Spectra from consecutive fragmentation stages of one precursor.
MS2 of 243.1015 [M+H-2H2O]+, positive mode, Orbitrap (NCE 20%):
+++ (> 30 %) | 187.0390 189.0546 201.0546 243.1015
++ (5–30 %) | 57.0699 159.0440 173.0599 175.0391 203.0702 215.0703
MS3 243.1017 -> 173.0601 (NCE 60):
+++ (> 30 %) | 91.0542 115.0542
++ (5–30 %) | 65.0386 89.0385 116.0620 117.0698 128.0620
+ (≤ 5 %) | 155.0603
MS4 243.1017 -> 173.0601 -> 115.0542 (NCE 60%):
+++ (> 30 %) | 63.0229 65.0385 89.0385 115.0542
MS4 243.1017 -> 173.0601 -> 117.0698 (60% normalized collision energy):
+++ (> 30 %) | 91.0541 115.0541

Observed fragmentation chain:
C15H15O3+ -(C4H6O)-> C11H9O2+ -(C2H2O2)-> C9H7+
C15H15O3+ -(C4H6O)-> C11H9O2+ -(C2O2)-> C9H9+
- Elemental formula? C15H18O5
- Structure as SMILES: COc1ccc2ccc(=O)oc2c1CC(O)C(C)(C)O
- What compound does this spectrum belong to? Meranzin
- Reported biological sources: Murraya paniculata, Phebalium tuberculosum, Murraya gleniei, among others
